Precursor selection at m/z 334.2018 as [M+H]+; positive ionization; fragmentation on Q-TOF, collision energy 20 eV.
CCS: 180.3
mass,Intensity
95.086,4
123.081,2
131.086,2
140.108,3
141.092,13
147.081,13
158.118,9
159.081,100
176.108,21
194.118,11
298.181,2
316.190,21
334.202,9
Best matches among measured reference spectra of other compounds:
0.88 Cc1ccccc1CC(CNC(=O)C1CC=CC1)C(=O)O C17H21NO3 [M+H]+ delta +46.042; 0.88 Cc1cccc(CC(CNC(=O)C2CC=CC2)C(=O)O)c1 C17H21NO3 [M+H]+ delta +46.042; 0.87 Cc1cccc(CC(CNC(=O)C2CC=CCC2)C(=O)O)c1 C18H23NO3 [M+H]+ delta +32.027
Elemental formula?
C19H27NO4
Sum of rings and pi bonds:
7
What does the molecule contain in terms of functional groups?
carboxylic acid; amide; benzene ring
SMILES:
Cc1cccc(CC(CNC(=O)CCC2CCOCC2)C(=O)O)c1
